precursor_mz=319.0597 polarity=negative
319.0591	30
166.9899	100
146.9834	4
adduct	[M-H]-
neutral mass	320.0667
candidate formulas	C20H13FOS (-0.4 ppm), C10H11F3N6OS (+0.8 ppm), C16H13FO6 (-8.2 ppm); 89 CHNOPSFCl formulas within 10 ppm
formula	C10H11F3N6OS
precursor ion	C10H10F3N6OS-
smiles	Cc1nnc(CNC(=O)Nc2nc(C(F)(F)F)cs2)n1C
instrument	Bruker timsTOF Pro 2
collision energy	20 eV
ccs	168.6
